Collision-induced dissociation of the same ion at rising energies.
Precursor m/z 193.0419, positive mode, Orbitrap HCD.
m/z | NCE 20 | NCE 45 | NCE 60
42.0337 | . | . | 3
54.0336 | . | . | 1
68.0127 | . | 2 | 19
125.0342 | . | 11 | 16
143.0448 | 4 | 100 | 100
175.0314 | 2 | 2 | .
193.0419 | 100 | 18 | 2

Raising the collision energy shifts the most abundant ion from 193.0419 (C6H7F2N2O3+) to 143.0448 (C5H7N2O3+).
1. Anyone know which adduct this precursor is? [M+H]+
2. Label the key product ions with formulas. 143.0448 C5H7N2O3+; 125.0342 C5H5N2O2+
3. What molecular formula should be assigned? C6H6F2N2O3
4. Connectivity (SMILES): Cn1nc(C(=O)O)cc1OC(F)F
